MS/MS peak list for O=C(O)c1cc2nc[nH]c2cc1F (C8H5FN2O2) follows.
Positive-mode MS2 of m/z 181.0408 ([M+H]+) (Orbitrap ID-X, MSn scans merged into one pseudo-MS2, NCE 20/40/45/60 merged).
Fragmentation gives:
57.013;297
62.015;24
63.023;184
64.018;94
81.013;226
82.009;32
83.029;421
90.034;221
108.024;175
108.044;24
110.040;326
117.045;319 "C7H5N2+"
126.035;27
135.035;502 "C7H4FN2+"
136.043;43 "C7H5FN2+"
137.051;683 "C7H6FN2+"
181.041;999 "C8H6FN2O2+"
